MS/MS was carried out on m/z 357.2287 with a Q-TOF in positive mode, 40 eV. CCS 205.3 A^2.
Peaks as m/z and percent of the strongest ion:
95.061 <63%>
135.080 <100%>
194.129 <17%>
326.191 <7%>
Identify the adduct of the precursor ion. [M+H]+. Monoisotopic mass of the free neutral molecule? 356.2212. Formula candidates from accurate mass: C20H28N4O2 (+0.6 ppm), C19H32O6 (+4.3 ppm), C10H29FN10OS (-4.6 ppm); 33 CHNOPSFCl formulas within 10 ppm. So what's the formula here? C20H28N4O2. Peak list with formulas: 194.129 C10H16N3O+, 135.080 C9H11O+, 95.061 C5H7N2+. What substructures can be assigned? lactam, alcohol, secondary amine, benzene ring, pyrazole. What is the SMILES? CC(NCC1CCC(=O)N(C)C1c1cnn(C)c1)c1cccc(CO)c1.
